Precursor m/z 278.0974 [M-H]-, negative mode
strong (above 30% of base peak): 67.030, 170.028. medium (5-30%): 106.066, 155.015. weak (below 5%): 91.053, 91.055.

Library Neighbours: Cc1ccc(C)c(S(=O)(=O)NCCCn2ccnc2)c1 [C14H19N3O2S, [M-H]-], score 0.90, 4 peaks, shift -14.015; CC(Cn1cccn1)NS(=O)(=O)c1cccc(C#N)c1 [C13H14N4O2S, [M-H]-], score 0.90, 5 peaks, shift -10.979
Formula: C13H17N3O2S
Smiles: Cc1ccc(S(=O)(=O)NCCCn2ccnc2)cc1
Name: N-[3-(1H-imidazol-1-yl)propyl]-4-methylbenzene-1-sulfonamide
Instrument: Bruker timsTOF Pro 2
Collision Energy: 40 eV
Ccs: 167.3
